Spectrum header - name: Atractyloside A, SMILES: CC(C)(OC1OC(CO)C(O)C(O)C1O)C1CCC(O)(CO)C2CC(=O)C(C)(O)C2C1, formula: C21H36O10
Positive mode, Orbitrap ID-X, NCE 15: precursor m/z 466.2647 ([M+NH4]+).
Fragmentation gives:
191.1430 9 C13H19O+
205.1590 3 C14H21O+
215.1433 7 C15H19O+
223.1699 3 C14H23O2+
233.1540 40 C15H21O2+
251.1645 100 C15H23O3+
269.1751 37 C15H25O4+
